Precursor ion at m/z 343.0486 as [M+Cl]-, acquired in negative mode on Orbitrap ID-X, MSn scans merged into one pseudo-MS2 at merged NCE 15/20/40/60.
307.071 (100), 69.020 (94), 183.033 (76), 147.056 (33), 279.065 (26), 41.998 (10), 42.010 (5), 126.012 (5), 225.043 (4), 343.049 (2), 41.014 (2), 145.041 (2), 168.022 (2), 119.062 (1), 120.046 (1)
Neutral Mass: 308.0789
Candidate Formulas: C12H13ClN6O2 (+1.1 ppm), C7H16ClF3N6S (-1.9 ppm), C10H17F4O4P (-2.8 ppm), C11H21N2O2PS2 (+3.2 ppm), C10H9FN8O3 (+3.4 ppm); 32 CHNOPSFCl formulas within 5 ppm
Formula: C12H13ClN6O2
Fragments: 307.071 C12H12ClN6O2-; 183.033 C8H8ClN2O-; 69.020 CHN4-
Smiles: CNC(=O)c1cc(NC(=O)CCn2cnnn2)ccc1Cl
